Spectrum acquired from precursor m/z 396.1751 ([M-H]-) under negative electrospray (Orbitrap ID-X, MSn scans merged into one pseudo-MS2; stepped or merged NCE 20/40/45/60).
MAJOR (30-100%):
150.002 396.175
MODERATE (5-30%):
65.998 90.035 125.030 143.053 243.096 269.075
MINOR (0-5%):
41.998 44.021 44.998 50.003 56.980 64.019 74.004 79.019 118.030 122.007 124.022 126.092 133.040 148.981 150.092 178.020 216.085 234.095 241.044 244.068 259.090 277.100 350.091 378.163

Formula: C22H27N3O2S
Groups: amide, tertiary amine, benzene ring, thiophene
Smiles: NC(=O)c1c(NC(=O)C2CCCCC2)sc2c1CCN(Cc1ccccc1)C2
